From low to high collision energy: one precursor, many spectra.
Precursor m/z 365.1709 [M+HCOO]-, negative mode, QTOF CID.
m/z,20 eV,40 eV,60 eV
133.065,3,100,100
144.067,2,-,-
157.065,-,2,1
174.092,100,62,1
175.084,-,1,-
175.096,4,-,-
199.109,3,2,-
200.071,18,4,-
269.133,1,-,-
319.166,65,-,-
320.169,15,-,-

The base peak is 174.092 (C11H12NO-) when the collision energy is low and 133.065 (C9H9O-) when it is high.
- Product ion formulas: 319.166 C17H23N2O4-, 200.071 C12H10NO2-, 174.092 C11H12NO-, 133.065 C9H9O-
- What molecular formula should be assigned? C17H24N2O4
- Inferred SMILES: c1cccc2c(C)c(C(C)NC(=O)NC(CO)CCOC)oc12
